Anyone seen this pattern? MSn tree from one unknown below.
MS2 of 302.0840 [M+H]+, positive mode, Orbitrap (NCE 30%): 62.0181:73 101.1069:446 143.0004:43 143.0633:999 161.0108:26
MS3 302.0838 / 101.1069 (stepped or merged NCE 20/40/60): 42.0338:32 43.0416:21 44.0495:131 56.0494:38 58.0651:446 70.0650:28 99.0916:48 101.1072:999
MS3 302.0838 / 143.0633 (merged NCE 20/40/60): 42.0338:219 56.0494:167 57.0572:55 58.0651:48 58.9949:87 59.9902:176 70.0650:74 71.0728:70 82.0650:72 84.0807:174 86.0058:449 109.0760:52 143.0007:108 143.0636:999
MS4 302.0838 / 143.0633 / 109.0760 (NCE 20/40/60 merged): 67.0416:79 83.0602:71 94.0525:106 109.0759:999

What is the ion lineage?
C11H17ClN5OS+, minus C6H4ClN3OS gives C5H13N2+
C11H17ClN5OS+, minus C5H6ClN3O gives C6H11N2S+, minus H2S gives C6H9N2+
Formula: C11H16ClN5OS
Smiles: CN1CCN(C(=S)NC(=O)c2nn(C)cc2Cl)CC1
